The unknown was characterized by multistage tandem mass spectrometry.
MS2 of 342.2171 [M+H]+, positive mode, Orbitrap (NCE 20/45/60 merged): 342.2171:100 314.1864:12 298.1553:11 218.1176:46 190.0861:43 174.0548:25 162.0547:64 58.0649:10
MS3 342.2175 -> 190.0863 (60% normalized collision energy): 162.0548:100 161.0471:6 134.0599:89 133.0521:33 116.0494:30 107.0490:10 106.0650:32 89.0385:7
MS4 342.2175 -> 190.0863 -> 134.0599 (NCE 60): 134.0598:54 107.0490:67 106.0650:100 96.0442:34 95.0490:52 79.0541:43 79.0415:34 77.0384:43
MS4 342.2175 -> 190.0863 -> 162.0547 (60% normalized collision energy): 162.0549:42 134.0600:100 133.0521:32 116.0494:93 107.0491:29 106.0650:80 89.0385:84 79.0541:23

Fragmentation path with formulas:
C20H28N3O2+ -(C9H16N2)-> C11H12NO2+ -(C3H4O)-> C8H8NO+
C20H28N3O2+ -(C9H16N2)-> C11H12NO2+ -(C2H4)-> C9H8NO2+
Provide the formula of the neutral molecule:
C20H27N3O2
Molecular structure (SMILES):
CCOc1cc2nccc(N3CC4CN(C)CC4C3)c2cc1OCC
Common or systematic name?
4-[(3aR,6aS)-5-methyl-octahydropyrrolo[3,4-c]pyrrol-2-yl]-6,7-diethoxyquinoline
